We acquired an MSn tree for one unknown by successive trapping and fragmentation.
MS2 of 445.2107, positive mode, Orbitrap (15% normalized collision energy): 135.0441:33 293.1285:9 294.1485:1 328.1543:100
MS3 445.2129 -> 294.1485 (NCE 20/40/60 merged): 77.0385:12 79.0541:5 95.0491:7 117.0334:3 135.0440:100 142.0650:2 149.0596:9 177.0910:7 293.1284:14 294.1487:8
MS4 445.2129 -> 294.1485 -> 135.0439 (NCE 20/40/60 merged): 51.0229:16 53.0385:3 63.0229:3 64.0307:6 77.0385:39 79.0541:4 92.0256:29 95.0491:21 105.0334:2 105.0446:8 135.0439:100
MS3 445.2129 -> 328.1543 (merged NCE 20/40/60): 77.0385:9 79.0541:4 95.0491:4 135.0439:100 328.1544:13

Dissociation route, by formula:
C27H29N2O4+ -(C8H9NO2)-> C19H20NO2+ -(C11H13N)-> C8H7O2+
C27H29N2O4+ -(C8H7N)-> C19H22NO4+
Question: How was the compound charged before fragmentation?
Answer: [M+H]+
Question: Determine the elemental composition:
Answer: C27H28N2O4
Question: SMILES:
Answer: CCOc1ccc(C(CNC(=O)c2ccccc2OC)c2c[nH]c3ccccc23)cc1OC
